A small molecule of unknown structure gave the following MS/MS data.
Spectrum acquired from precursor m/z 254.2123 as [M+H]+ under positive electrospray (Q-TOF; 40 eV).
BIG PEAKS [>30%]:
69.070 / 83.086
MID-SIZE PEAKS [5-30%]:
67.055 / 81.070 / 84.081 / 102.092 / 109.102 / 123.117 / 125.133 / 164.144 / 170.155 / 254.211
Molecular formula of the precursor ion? C15H28NO2+. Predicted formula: C15H27NO2. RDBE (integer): 3. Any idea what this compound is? 1-[1-(3,3,5-trimethylcyclohexanecarbonyl)azetidin-3-yl]ethan-1-ol. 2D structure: CC1CC(C(=O)N2CC(C(C)O)C2)CC(C)(C)C1.
